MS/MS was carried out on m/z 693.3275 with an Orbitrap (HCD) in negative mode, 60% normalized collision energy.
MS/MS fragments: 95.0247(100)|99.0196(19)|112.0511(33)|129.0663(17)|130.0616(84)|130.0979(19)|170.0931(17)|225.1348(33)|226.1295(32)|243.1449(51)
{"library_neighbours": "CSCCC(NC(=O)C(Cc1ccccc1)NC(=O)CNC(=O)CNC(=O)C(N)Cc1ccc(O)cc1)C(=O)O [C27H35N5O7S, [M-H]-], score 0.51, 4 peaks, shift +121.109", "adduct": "[M-H]-", "formula": "C33H43FN10O6", "fragments": "130.0979 C5H12N3O-, 130.0616 C4H8N3O2-, 112.0511 C4H6N3O-, 99.0196 C3H3N2O2-, 95.0247 C4H3N2O-", "smiles": "NC(=O)C(Cc1c[nH]c2ccccc12)NC(=O)CNC(=O)C(CCCN=C(N)N)NC(=O)C1CC(O)CN1C(=O)C(N)Cc1ccc(F)cc1", "name": "Nemifitide"}
